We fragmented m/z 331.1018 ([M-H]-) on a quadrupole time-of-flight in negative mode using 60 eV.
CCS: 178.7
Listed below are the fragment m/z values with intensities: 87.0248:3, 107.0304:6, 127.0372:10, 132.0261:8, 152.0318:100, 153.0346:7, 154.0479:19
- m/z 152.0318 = C8H4F2N-
- If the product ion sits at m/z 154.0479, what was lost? C8H7N3O2
- Neutral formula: C16H14F2N4O2
- Structural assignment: C1CN(C(=O)C(=O)Nc2cnc(CC)nc2)c2cc(F)cc(F)c21
